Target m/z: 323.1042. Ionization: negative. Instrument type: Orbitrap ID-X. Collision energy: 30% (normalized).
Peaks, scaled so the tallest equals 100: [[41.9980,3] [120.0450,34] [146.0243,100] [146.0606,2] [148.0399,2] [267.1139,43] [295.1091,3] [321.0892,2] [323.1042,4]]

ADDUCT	[M-H]-
FRAGMENTS	295.1091 C17H15N2O3-; 267.1139 C16H15N2O2-; 146.0243 C8H4NO2-; 120.0450 C7H6NO-
DIAGNOSTIC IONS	41.9980 = cyanate
FORMULA	C18H16N2O4
SMILES	N1(CCN2C(=O)c3ccccc3C2O)C(=O)c2ccccc2C1O
